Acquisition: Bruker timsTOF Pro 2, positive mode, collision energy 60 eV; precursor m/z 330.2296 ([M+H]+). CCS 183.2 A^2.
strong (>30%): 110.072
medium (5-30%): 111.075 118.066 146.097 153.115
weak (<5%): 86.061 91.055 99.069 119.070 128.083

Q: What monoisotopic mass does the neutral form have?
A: 329.2216
Q: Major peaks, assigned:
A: 153.115 C7H13N4+; 146.097 C10H12N+; 118.066 C8H8N+; 110.072 C5H8N3+; 91.055 C7H7+
Q: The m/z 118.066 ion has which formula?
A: C8H8N+
Q: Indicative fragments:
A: 91.055 = benzyl/tropylium
Q: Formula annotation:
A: C18H27N5O
Q: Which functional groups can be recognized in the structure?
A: tertiary amine, benzene ring, morpholine
Q: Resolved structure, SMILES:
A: CCc1nc(CN(C)CC2OCCN(C)C2c2ccccc2)n[nH]1
Q: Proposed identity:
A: [(5-ethyl-1H-1,2,4-triazol-3-yl)methyl](methyl){[(2S,3S)-4-methyl-3-phenylmorpholin-2-yl]methyl}amine
